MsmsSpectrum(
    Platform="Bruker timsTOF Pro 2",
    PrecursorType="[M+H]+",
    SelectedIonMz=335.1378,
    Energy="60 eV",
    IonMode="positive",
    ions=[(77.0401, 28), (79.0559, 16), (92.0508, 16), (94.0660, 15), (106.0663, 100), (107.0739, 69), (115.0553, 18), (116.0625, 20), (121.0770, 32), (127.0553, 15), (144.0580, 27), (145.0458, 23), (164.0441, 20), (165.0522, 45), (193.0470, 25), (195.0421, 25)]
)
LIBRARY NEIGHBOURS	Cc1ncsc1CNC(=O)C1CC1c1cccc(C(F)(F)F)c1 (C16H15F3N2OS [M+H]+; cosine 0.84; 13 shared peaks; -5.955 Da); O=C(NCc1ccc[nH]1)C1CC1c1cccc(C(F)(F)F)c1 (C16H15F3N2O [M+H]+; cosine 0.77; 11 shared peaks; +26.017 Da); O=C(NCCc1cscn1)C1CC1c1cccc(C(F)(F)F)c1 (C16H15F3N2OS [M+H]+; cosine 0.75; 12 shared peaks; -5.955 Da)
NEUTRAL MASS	334.1293
CANDIDATE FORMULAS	C12H19F5N2O3 (-3.2 ppm), C18H17F3N2O (+3.7 ppm), C17H28Cl2S (+4.9 ppm), C13H18N8OS (-5.7 ppm), C14H26Cl2F2O2 (+8.2 ppm); 63 CHNOPSFCl formulas within 10 ppm
FORMULA	C18H17F3N2O
SMILES	Cc1ccc(CNC(=O)C2CC2c2cccc(C(F)(F)F)c2)cn1
